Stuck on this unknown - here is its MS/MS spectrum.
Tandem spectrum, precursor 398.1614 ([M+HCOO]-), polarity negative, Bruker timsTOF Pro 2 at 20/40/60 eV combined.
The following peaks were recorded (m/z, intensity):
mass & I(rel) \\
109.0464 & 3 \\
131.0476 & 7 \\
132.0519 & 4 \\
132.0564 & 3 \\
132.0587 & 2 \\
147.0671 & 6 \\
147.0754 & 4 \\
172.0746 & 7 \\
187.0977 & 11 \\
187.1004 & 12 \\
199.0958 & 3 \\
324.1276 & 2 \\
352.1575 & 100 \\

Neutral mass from [M+HCOO]-: 398.1614 - 44.9982 = 353.1632 Da.
Accurate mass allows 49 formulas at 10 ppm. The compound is C19H20FN5O (-5.6 ppm, 12 rings plus double bonds).
Explained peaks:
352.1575 C19H19FN5O-, loss of formic acid from the adduct (CH2O2)
187.0977 C10H11N4-, loss of C10H10FNO3
147.0671 C7H7N4-, loss of C13H14FNO3
132.0564 C7H6N3-, loss of C13H15FN2O3
Substructures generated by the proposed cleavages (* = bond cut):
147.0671 *Nc1ccc2nc(C)cn2n1
132.0564 *c1ccc2nc(C)cn2n1
Formula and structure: C19H20FN5O; Cc1cn2nc(NC3CCN(C(=O)c4ccc(F)c(C)c4)C3)ccc2n1
